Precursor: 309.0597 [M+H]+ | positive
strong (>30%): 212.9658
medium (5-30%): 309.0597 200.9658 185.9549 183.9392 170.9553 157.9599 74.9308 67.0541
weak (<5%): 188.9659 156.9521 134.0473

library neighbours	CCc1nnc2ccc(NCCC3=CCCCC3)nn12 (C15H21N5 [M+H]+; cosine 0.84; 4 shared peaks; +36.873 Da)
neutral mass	308.0524
formula	C14H17BrN2O
smiles	O=C(NCCC1=CCCCC1)c1cncc(Br)c1
instrument	Orbitrap ID-X
collision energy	45% (normalized)
